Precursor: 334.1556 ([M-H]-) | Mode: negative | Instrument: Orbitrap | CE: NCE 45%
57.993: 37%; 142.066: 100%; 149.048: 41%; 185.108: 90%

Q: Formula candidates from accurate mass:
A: C20H21N3O2 (-1.5 ppm), C11H23FN7O2P (-1.8 ppm), C14H27Cl2N5 (-4.4 ppm); 18 CHNOPSFCl formulas within 5 ppm
Q: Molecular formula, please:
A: C20H21N3O2
Q: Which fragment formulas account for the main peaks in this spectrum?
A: 185.108 C12H13N2-; 149.048 C8H7NO2-; 142.066 C10H8N-; 57.993 CNO2-
Q: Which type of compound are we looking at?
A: Organoheterocyclic compounds > Indoles and derivatives > N-alkylindoles
Q: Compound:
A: Tubastatin A
Q: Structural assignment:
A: CN1CCc2c(c3ccccc3n2Cc2ccc(C(=O)NO)cc2)C1
